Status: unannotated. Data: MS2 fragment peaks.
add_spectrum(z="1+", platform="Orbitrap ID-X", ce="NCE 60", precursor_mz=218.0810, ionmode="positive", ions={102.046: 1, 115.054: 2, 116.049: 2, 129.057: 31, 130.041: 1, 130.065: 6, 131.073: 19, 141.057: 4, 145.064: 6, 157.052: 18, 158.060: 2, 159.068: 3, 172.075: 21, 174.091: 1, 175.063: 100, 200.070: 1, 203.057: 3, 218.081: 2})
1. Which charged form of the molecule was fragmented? [M+H]+
2. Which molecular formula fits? C12H11NO3
3. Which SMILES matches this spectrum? COc1ccc2cc(C(=O)O)c(C)nc2c1
